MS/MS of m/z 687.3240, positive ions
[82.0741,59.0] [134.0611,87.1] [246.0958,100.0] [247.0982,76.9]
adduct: [2M+H]+
formula: C20H22FNO3
precursor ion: C40H45F2N2O6+
smiles: O=C(NC(CCO)C1CC1)c1cccc(COc2cccc(F)c2)c1
instrument: Bruker timsTOF Pro 2
collision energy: 60 eV
ccs: 248.4
